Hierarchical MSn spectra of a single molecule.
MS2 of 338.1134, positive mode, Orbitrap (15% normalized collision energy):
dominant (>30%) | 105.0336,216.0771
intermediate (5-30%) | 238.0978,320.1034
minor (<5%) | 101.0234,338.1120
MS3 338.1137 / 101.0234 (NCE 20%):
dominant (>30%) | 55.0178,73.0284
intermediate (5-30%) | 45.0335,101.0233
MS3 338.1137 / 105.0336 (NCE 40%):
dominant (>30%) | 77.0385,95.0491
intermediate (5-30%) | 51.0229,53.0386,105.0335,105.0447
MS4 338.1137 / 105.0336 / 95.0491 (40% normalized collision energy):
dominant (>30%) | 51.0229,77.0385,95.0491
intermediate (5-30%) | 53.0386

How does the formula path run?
C18H16N3O4+, minus C14H11N3O gives C4H5O3+
C18H16N3O4+, minus C11H11N3O3 gives C7H5O+
Adduct	[M+H]+
Formula	C18H15N3O4
Smiles	c1nn(C(=O)c2ccccc2)c2ccc(NC(=O)CCC(=O)O)cc12
Name	4-[(1-benzoyl-1H-indazol-5-yl)amino]-4-oxobutanoic acid
